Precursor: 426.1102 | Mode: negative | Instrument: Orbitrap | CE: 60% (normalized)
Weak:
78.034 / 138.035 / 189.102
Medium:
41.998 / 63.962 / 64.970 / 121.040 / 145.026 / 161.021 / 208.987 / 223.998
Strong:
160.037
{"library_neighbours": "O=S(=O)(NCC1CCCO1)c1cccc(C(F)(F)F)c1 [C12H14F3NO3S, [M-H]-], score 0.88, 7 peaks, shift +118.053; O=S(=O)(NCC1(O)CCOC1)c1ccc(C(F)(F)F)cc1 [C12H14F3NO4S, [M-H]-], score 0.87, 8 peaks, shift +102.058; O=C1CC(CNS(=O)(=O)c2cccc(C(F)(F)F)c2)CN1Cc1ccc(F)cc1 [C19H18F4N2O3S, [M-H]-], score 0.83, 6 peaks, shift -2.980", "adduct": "[M-H]-", "candidate_formulas": "C19H20F3N3O3S (-0.6 ppm), C12H24ClF2N3O9 (+1.3 ppm), C14H23F5NO6P (-2.0 ppm); 113 CHNOPSFCl formulas within 5 ppm", "formula": "C19H20F3N3O3S", "fragments": "41.998 CNO-", "diagnostic_ions": "41.998 = cyanate", "groups": "amide, sulfonamide, benzene ring, pyridine, piperidine, trifluoromethyl", "smiles": "n1ccc(C(=O)N2CCC(CNS(=O)(=O)c3ccc(C(F)(F)F)cc3)CC2)cc1"}
